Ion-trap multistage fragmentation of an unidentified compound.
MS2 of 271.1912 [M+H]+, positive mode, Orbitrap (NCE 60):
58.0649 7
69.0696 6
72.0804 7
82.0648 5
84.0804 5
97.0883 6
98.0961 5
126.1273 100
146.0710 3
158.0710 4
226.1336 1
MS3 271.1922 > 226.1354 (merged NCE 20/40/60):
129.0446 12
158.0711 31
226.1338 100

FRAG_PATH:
C16H23N4+ -(C2H7N)-> C14H16N3+
{"formula": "C16H22N4", "smiles": "CCN1CCC(CNc2ncnc3ccccc23)CC1"}
